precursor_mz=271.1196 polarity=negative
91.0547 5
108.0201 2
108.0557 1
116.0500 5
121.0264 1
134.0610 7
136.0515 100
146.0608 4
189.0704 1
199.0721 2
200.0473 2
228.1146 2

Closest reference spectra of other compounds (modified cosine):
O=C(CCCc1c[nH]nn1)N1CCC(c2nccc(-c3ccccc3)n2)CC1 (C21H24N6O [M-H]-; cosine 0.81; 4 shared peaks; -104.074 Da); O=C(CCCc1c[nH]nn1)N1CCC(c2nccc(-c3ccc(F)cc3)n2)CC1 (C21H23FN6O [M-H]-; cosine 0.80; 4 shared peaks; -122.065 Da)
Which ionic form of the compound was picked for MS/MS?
[M-H]-
Possible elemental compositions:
C14H16N4O2 (-1.7 ppm), C9H16F4N4O (+3.1 ppm), C12H15F3N4 (+7.3 ppm), C12H21N2O3P (-7.7 ppm), C14H21FO2S (+8.3 ppm); 20 CHNOPSFCl formulas within 10 ppm
Formula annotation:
C14H16N4O2
Label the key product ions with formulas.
146.0608 C9H8NO-, 136.0515 C6H6N3O-, 134.0610 C8H8NO-, 116.0500 C8H6N-, 91.0547 C7H7-
Ring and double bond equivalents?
9
Report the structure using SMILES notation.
CCc1[nH]ncc1NC(=O)c1cccc(C(N)=O)c1C
Library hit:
N1-(5-ethyl-1H-pyrazol-4-yl)-2-methylbenzene-1,3-dicarboxamide
Instrument:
Bruker timsTOF Pro 2
Which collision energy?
40 eV
CCS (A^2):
168.8
